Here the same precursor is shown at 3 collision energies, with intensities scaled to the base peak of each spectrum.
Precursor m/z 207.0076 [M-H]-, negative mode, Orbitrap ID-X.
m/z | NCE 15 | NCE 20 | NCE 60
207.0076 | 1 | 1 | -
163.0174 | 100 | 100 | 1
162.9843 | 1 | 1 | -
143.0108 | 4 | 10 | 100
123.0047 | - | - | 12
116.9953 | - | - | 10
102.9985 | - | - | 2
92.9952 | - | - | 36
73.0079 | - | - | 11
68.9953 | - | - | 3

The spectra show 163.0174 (C7H3F4-) as the strongest signal at low energy, with 143.0108 (C7H2F3-) taking its place at high energy.
- Fragment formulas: 163.0174 C7H3F4-, 143.0108 C7H2F3-, 123.0047 C7HF2-, 73.0079 C6H-
- What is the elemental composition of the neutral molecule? C8H4F4O2
- Structure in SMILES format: O=C(O)c1c(F)cccc1C(F)(F)F
